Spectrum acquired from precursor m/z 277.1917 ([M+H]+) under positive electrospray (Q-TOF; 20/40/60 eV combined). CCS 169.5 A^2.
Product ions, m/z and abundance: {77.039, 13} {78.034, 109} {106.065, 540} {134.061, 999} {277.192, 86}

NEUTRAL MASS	276.1838
PRECURSOR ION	C16H25N2O2+
FRAGMENTS	134.061 C8H8NO+, 106.065 C7H8N+, 78.034 C5H4N+
FORMULA	C16H24N2O2
RDBE	6
GROUPS	amide, pyridine
NAME	N-{[(2R,3R)-2-(propan-2-yl)oxolan-3-yl]methyl}-3-(pyridin-2-yl)propanamide
SMILES	CC(C)C1OCCC1CNC(=O)CCc1ccccn1
